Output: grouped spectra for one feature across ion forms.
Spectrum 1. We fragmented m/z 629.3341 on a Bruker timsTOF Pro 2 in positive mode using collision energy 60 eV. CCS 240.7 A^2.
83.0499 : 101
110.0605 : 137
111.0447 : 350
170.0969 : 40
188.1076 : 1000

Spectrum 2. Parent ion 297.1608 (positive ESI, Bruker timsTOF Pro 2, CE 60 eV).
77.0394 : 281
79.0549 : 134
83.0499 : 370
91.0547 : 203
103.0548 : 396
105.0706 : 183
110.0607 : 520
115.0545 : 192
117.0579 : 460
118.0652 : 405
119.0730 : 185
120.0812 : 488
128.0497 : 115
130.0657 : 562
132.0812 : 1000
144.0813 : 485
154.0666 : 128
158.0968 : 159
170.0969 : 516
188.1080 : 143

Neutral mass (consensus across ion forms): 314.1634 from 629.3341 as [2M+H]+, 314.1641 from 297.1608 as [M+H-H2O]+
FORMULA	C18H22N2O3
FRAGMENTS	from the [M+H-H2O]+ precursor, 170.0969 C12H12N+, 132.0812 C9H10N+, 130.0657 C9H8N+, 120.0812 C8H10N+, 110.0607 C6H8NO+
SMILES	CC(NCc1ccc(CO)o1)c1cccc(N2CCCC2=O)c1
NAME	1-{3-[1-({[5-(hydroxymethyl)furan-2-yl]methyl}amino)ethyl]phenyl}pyrrolidin-2-one
